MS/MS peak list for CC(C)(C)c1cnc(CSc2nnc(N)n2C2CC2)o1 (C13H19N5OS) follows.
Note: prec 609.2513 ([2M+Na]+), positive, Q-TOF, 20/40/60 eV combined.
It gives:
over 30%: 316.1205 [C13H19N5NaOS+] | 5 to 30%: 178.0326, 244.1176
CCS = 251.2
